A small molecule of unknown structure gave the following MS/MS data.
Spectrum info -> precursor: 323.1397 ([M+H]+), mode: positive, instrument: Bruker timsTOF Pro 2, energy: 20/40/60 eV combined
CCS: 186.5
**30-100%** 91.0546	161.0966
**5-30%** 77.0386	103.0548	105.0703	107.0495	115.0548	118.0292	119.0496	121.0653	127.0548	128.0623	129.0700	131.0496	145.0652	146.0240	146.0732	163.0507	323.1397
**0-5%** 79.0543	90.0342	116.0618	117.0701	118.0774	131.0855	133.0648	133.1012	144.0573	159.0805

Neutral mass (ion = [M+H]+): 323.1397 - 1.0073 = 322.1324 Da.
There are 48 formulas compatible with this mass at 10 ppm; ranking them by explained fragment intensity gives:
C16H19FN2O4 -1.4 ppm, 100%
C19H18N2O3 +2.1 ppm, 100%
C14H19ClN6O +4.8 ppm, 100%
Candidate C19H18N2O3 preferred (+2.1 ppm, RDBE 12); candidates such as C16H19FN2O4 achieve the same coverage only with more heteroatom kinds.
Assigned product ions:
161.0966 C11H13O+, loss of C8H6N2O2
146.0732 C10H10O+, loss of C9H9N2O2
131.0496 C9H7O+, loss of C10H12N2O2
121.0653 C8H9O+, loss of C11H10N2O2
91.0546 C7H7+, loss of C12H12N2O3; benzyl/tropylium
Cleavage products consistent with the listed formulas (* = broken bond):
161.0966 *C1CC(c2cccc(OC)c2)C1
146.0732 *Oc1cccc(C2CC(*)C2)c1
121.0653 *C(*)c1cccc(OC)c1
We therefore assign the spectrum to COc1cccc(C2CC(NC(=O)c3nccc4occc34)C2)c1, a compound of formula C19H18N2O3.
